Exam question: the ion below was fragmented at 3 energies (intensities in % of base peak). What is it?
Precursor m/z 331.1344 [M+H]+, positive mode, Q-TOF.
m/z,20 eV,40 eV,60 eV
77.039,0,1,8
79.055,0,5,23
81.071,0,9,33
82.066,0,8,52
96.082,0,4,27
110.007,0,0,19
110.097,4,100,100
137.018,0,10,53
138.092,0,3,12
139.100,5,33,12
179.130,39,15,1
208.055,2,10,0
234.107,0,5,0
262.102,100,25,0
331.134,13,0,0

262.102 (C13H16N3OS+) dominates at low energy and 110.097 (C7H12N+) at high energy.
fragments: 262.102 C13H16N3OS+, 208.055 C9H10N3OS+, 179.130 C9H15N4+, 138.092 C8H12NO+, 137.018 C6H5N2S+, 110.097 C7H12N+, 110.007 C5H4NS+, 96.082 C6H10N+
formula: C15H18N6OS
name: N-(3-cyanothiophen-2-yl)-2-{2-[(1H-1,2,4-triazol-1-yl)methyl]piperidin-1-yl}acetamide
smiles: C(=O)(CN1CCCCC1Cn1cncn1)Nc1sccc1C#N
